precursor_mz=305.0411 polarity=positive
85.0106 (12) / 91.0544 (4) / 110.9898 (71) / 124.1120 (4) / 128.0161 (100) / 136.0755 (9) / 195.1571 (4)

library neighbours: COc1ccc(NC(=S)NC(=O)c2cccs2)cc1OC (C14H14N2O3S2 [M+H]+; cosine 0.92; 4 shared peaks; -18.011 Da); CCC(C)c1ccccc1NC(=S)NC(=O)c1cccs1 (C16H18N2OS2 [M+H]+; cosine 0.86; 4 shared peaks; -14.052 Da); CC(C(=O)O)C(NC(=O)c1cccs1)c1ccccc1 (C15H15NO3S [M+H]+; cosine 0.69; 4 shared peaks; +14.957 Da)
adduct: [M+H]+
neutral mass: 304.0340
candidate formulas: C14H12N2O2S2 (-0.6 ppm), C12H14FO4PS (+1.2 ppm), C22H8S (-2.8 ppm), C12H13ClO7 (-3.8 ppm); 36 CHNOPSFCl formulas within 5 ppm
formula: C14H12N2O2S2
fragments: 128.0161 C5H6NOS+; 110.9898 C5H3OS+; 85.0106 C4H5S+
groups: amide, ketone, aniline nitrogen, benzene ring, thiophene
smiles: c1(C(=O)NC(=S)Nc2cccc(C(C)=O)c2)cccs1
instrument: Orbitrap ID-X
collision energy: stepped or merged NCE 20/30/60
